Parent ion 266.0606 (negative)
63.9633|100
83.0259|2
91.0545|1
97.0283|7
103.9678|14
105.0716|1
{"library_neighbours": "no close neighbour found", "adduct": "[M-H]-", "neutral_mass": "267.0678", "candidate_formulas": "C11H13N3O3S (+0.4 ppm), C6H14ClN7OS (+3.6 ppm), C13H14ClNO3 (+6.2 ppm), C16H10FNO2 (-6.3 ppm), C11H16ClF2NS (+7.0 ppm); 29 CHNOPSFCl formulas within 10 ppm", "formula": "C11H13N3O3S", "precursor_ion": "C11H12N3O3S-", "smiles": "Cc1cccc(CS(=O)(=O)Nc2noc(C)n2)c1", "instrument": "Bruker timsTOF Pro 2", "collision_energy": "40 eV", "ccs": "161.8"}
